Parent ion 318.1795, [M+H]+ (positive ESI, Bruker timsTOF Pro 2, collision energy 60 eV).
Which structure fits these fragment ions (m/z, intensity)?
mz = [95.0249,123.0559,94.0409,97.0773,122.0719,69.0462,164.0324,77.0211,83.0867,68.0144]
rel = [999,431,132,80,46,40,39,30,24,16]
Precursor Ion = C15H23F3N3O+
Formula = C15H22F3N3O
Smiles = CCn1cc(C(=O)N(CCC(F)(F)F)C2CCCCC2)cn1
